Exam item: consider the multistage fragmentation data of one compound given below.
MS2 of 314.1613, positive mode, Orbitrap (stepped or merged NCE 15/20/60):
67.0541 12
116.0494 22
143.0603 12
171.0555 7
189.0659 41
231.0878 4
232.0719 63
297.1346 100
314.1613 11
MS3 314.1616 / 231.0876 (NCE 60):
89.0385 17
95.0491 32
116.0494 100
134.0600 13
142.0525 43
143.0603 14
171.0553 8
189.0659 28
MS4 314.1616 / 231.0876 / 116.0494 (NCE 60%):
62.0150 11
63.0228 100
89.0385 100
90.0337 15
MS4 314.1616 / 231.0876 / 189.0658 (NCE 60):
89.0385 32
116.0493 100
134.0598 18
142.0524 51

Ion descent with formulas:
C16H20N5O2+, minus C5H9N gives C11H11N4O2+, minus CH2N2 gives C10H9N2O2+
adduct	[M+H]+
formula	C16H19N5O2
smiles	NC(=O)c1cc(C(=O)NCC(N)C2CC2)nn1-c1ccccc1
